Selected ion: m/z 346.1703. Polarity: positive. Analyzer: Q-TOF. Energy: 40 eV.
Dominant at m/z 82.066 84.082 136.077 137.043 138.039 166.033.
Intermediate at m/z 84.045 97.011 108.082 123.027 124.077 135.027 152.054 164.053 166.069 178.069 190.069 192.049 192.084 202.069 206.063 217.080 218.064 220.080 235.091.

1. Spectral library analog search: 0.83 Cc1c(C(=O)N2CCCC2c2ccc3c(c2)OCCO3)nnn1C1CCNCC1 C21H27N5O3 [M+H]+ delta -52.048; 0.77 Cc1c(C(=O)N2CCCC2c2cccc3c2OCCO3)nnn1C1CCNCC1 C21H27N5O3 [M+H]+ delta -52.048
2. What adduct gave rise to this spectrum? [M+H]+
3. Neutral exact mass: 345.1623
4. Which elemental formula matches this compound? C17H23N5OS
5. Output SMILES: Cc1c(C(=O)N2CCCC2c2ccsc2)nnn1C1CCNCC1
6. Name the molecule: 4-{5-methyl-4-[2-(thiophen-3-yl)pyrrolidine-1-carbonyl]-1H-1,2,3-triazol-1-yl}piperidine
